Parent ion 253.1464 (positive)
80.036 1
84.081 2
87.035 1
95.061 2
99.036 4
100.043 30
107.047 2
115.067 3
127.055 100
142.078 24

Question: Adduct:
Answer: [M+H]+
Question: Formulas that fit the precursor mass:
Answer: C14H21ClN2 (-0.8 ppm), C11H24O4S (-1.6 ppm), C12H17FN4O (+1.9 ppm), C13H26Cl2 (-8.1 ppm); 12 CHNOPSFCl formulas within 10 ppm
Question: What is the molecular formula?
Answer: C12H17FN4O
Question: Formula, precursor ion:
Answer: C12H18FN4O+
Question: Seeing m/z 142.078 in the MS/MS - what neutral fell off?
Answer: C6H9NO
Question: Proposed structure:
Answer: C1CC(Nc2ncnc(CC)c2F)C(C)NC1=O
Question: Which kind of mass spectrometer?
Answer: Bruker timsTOF Pro 2
Question: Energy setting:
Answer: 60 eV
Question: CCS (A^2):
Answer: 162.1
